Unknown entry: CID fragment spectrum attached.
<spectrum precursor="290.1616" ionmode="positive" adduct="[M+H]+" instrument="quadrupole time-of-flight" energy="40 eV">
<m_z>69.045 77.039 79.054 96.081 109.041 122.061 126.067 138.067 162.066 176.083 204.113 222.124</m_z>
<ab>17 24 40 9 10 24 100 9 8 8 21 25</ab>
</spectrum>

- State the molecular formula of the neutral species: C14H19N5O2
- SMILES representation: C1(Cn2cccn2)CC(O)C(Nc2nc(C)cc(=O)[nH]2)C1
